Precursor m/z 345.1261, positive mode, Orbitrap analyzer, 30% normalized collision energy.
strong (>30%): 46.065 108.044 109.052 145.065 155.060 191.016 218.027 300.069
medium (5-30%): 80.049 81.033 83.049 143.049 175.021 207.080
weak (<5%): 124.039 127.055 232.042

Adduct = [M+H]+
Formula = C18H20N2O3S
Fragments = 218.027 C11H8NO2S+, 191.016 C10H7O2S+, 109.052 C6H7NO+, 108.044 C6H6NO+, 46.065 C2H8N+
Smiles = CN(C)C(CNS(=O)(=O)c1ccc2ccccc2c1)c1ccco1
